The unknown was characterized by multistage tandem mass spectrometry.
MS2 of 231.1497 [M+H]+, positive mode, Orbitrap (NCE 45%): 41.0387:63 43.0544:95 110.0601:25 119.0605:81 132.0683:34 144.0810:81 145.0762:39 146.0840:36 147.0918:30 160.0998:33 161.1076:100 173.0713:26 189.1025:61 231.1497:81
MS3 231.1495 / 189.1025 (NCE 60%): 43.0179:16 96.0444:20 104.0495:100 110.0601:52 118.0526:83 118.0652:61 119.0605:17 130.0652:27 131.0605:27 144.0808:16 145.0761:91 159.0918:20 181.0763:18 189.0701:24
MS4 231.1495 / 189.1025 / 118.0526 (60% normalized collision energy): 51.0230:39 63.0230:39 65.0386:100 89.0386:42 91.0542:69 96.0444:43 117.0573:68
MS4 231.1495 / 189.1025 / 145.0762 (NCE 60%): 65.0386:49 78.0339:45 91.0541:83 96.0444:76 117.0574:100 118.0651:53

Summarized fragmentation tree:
C14H19N2O+, minus C3H6 gives C11H13N2O+, minus C4H7O gives C7H6N2+
C14H19N2O+, minus C3H6 gives C11H13N2O+, minus C2H4O gives C9H9N2+
{"formula": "C14H18N2O", "class": "Organoheterocyclic compounds / Pyrazolopyridines", "smiles": "CC(C)C(=O)c1c(C(C)C)nn2ccccc12", "name": "ibudilast"}
